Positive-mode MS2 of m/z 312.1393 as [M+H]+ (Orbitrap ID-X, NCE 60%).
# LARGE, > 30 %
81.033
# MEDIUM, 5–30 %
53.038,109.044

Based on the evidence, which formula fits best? C19H18FNO2
Q: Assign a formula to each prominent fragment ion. 109.044 C7H6F+, 81.033 C5H5O+, 53.038 C4H5+
What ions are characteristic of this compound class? 109.044 = fluorobenzyl
Equivalents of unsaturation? 11
What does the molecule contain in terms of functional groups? secondary amine; benzene ring; furan; aryl fluoride
Deduced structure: c1cc(CNCc2ccco2)cc(OCc2ccccc2F)c1
